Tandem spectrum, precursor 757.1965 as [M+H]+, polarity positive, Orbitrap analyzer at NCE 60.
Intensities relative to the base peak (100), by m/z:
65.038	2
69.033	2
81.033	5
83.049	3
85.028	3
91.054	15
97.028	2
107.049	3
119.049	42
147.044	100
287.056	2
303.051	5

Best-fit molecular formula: C36H36O18. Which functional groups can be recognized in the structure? ester; phenol; alcohol; glycoside; benzene ring. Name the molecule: Variabiloside E. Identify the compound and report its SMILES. c1(O)cc(O)cc2oc(-c3ccc(O)c(O)c3)c(OC3OC(COC4OC(C)C(O)C(O)C4O)C(OC(=O)C=Cc4ccc(O)cc4)C(O)C3O)c(=O)c12.
